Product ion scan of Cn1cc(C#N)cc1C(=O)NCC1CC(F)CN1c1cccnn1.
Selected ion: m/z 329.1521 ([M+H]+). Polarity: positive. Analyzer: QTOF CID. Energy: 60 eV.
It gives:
[(78.0349, 29) / (80.0504, 6) / (105.0458, 44) / (120.0573, 10) / (132.0564, 9) / (133.0417, 100) / (160.0877, 43) / (180.0939, 12) <C9H11FN3+>]
